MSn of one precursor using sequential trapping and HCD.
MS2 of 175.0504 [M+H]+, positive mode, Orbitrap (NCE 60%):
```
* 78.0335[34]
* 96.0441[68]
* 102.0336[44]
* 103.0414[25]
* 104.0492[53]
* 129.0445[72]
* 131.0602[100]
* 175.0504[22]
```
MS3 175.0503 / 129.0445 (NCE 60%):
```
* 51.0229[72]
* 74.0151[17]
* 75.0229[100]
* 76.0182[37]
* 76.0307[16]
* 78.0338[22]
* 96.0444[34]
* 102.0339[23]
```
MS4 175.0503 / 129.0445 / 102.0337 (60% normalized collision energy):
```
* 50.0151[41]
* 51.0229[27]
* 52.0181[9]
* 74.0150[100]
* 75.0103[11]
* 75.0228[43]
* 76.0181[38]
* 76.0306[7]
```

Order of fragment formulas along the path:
C9H7N2O2+, minus CH2O2 gives C8H5N2+, minus CHN gives C7H4N+
Formula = C9H6N2O2
Name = 1,6-naphthyridine-4-carboxylic acid
Smiles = O=C(O)c1ccnc2ccncc12
